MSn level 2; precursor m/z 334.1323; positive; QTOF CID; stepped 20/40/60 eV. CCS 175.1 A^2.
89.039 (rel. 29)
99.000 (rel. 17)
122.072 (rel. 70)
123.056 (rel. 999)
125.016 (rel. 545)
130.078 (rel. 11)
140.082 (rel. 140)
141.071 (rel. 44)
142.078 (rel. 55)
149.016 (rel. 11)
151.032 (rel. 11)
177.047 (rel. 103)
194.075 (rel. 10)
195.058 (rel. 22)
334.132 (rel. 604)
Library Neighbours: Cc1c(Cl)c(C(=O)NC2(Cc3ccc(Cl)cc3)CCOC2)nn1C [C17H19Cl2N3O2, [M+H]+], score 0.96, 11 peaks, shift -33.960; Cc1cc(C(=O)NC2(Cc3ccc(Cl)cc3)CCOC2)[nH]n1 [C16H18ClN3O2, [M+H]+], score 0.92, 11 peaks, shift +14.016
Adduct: [M+H]+
Candidate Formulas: C14H21ClFN3O3 (-1.6 ppm), C17H20ClN3O2 (+1.9 ppm), C16H20N3O3P (+2.4 ppm); 59 CHNOPSFCl formulas within 10 ppm
Formula: C17H20ClN3O2
Fragments: 177.047 C11H10Cl+, 140.082 C6H10N3O+, 125.016 C7H6Cl+, 123.056 C6H7N2O+, 122.072 C6H8N3+
Diagnostic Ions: 125.016 = chlorobenzyl
Smiles: Cc1cn(C)nc1C(=O)NC1(Cc2ccc(Cl)cc2)CCOC1
